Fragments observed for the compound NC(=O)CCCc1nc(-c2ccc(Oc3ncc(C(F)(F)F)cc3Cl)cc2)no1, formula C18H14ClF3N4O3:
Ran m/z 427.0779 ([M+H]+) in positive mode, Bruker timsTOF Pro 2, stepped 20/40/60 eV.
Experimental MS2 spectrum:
ion 427.079: 11; ion 410.052: 21; ion 382.056: 3; ion 368.041: 5; ion 314.030: 15; ion 272.009: 5; ion 214.074: 2; ion 186.078: 3;
ion 185.072: 6; ion 114.055: 99; ion 96.044: 2; ion 86.060: 100
